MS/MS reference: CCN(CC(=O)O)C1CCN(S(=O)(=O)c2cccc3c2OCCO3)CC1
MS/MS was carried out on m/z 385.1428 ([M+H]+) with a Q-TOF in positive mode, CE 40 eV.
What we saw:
82.065 5 C5H8N+
107.013 28 C6H3O2+
135.044 81 C8H7O2+
149.060 4
163.051 4
199.007 100 C8H7O4S+
201.001 3
228.033 11 C9H10NO4S+
282.081 4 C13H16NO4S+
CCS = 185.0
